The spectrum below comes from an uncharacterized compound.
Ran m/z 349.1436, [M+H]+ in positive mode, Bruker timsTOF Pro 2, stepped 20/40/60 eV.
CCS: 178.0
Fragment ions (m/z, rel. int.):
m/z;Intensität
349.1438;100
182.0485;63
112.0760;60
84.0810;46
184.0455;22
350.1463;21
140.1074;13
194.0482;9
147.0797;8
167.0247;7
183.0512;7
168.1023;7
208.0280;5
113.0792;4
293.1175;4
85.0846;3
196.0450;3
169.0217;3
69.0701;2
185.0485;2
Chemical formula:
C17H21ClN4O2
Tentative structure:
CCC(=O)N1CCCC(C(=O)Nc2nc3cccc(Cl)c3n2C)C1
